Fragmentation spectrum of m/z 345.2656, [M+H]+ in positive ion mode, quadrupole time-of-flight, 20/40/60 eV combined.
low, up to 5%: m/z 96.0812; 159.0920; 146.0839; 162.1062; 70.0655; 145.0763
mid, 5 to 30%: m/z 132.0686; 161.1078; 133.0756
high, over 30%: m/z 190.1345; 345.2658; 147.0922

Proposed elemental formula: C20H32N4O
Annotated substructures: amide; tertiary amine; piperidine; pyrimidine
Propose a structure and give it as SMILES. Cc1ccnc(C2CCN(CCC(=O)NCC3CCCCC3)CC2)n1
